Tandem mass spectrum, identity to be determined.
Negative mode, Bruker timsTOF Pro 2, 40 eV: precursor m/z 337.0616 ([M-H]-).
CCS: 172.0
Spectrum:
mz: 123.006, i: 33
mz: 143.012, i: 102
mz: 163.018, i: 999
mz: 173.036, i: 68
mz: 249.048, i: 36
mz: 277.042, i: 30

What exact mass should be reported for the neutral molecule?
338.0678
The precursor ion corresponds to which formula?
C16H9F4N2O2-
Assign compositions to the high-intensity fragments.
173.036 C9H5N2O2-; 143.012 C7H2F3-; 123.006 C7HF2-
Write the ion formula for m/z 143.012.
C7H2F3-
The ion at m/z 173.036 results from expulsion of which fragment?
C7H4F4
What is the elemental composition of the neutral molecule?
C16H10F4N2O2
What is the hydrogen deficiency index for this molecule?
11
Structural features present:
amide, benzene ring, trifluoromethyl, aryl fluoride
Substance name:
4-fluoro-N-(2-methyl-1,3-benzoxazol-6-yl)-2-(trifluoromethyl)benzamide
Deduced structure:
Cc1nc2ccc(NC(=O)c3ccc(F)cc3C(F)(F)F)cc2o1
